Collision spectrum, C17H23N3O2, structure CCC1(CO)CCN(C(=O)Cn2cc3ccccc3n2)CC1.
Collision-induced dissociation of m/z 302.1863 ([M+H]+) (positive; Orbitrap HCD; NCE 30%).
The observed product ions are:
{"peak_mz": [124.1121,126.1276,131.0603,142.1226,156.1382,177.0659,184.1332,302.1864], "rel": [0.032,1.000,0.051,0.144,0.072,0.039,0.033,0.160], "ion": ["C8H14N+","C8H16N+","C8H7N2+","C8H16NO+","C9H18NO+","","C10H18NO2+","C17H24N3O2+"]}
